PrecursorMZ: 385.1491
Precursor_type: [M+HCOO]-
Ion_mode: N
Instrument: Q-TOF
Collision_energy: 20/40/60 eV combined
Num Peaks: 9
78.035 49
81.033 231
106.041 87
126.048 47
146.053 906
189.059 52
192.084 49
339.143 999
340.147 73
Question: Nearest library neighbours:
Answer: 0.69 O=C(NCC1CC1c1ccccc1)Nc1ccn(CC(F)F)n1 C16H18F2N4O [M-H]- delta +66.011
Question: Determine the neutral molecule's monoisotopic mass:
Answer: 340.1511
Question: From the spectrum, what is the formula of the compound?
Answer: C16H19F3N4O
Question: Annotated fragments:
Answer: 339.143 C16H18F3N4O-, 189.059 C6H7F2N4O-, 146.053 C5H6F2N3-, 126.048 C5H5FN3-, 106.041 C5H4N3-
Question: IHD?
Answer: 8
Question: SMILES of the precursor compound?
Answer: Cc1cc(F)ccc1CC(C)NC(=O)Nc1ccn(CC(F)F)n1
Question: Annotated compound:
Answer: 3-[1-(2,2-difluoroethyl)-1H-pyrazol-3-yl]-1-[1-(4-fluoro-2-methylphenyl)propan-2-yl]urea
